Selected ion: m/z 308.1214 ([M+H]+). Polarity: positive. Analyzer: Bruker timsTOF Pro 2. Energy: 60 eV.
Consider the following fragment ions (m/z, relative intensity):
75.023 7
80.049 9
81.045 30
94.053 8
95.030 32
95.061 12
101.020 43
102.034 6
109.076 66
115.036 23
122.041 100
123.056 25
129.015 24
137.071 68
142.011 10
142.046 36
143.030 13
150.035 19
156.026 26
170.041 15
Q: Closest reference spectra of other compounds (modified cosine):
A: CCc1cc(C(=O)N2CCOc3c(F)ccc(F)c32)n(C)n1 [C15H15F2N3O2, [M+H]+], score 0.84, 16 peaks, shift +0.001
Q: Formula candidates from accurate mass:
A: C15H15F2N3O2 (+2.9 ppm), C9H17N5O7 (+4.3 ppm), C10H13F4N7 (-8.9 ppm), C8H20F3N5S2 (+9.4 ppm); 36 CHNOPSFCl formulas within 10 ppm
Q: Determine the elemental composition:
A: C15H15F2N3O2
Q: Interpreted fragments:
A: 156.026 C7H4F2NO+, 142.046 C7H6F2N+, 137.071 C7H9N2O+, 122.041 C7H5FN+, 109.076 C6H9N2+, 101.020 C5H3F2+, 95.030 C6H4F+, 81.045 C4H5N2+
Q: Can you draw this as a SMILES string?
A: CCc1cc(C(=O)N2CCOc3c2ccc(F)c3F)n(C)n1
